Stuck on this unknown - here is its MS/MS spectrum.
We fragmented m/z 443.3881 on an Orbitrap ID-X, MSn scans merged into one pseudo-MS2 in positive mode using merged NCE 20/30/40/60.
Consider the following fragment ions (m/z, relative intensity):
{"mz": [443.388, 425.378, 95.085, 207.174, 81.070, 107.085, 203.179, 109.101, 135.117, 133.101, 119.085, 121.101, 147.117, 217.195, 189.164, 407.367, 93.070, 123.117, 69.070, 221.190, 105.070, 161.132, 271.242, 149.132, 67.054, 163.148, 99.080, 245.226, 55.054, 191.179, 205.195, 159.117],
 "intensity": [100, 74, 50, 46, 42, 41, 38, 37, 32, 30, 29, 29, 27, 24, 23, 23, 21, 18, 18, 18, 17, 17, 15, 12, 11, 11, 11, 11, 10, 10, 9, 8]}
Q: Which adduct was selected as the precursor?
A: [M+H-H2O]+
Q: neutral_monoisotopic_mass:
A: 460.3916
Q: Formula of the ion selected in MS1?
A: C30H51O2+
Q: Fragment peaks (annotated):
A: 425.378 C30H49O+, 207.174 C14H23O+, 95.085 C7H11+
Q: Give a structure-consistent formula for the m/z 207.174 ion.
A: C14H23O+
Q: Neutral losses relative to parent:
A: H2O (water) to 425.378
Q: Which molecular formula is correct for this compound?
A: C30H52O3
Q: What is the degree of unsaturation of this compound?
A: 5
Q: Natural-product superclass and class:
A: Terpenoids > Triterpenoids > Dammarane and Protostane triterpenoids
Q: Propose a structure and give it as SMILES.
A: CC(C)=CCCC(C)(O)C1CCC2(C)C1C(O)CC1C3(C)CCC(O)C(C)(C)C3CCC12C
Q: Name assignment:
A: Protopanaxadiol
